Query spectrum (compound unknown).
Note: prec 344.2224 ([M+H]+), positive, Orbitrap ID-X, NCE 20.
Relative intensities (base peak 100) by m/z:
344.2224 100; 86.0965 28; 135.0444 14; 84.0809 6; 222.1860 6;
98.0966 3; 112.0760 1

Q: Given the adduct [M+H]+, what is the neutral mass? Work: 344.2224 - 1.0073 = 343.2151 Da.
With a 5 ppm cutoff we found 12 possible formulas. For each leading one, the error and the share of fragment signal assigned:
C14H29N7OS -0.9 ppm, 100%
C21H29NO3 +1.1 ppm, 100%
C18H30FNO4 -2.2 ppm, 76%
C16H30ClN5O +3.6 ppm, 100%
C15H30N5O2P +4.1 ppm, 100%
Coverage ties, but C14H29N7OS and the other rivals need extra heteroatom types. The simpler C21H29NO3 is right (+1.1 ppm; RDBE 8).
So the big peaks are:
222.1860 C14H24NO+, loss of C7H6O2
135.0444 C8H7O2+, loss of C13H23NO
86.0965 C5H12N+, loss of C16H18O3
84.0809 C5H10N+, loss of C16H20O3; tetrahydropyridinium (piperidine type)
Output: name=Piperoleine B; formula=C21H29NO3; smiles=O=C(CCCCCCC=Cc1ccc2c(c1)OCO2)N1CCCCC1
Biosynthetic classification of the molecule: Alkaloids > Lysine alkaloids
Most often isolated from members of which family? Piperaceae
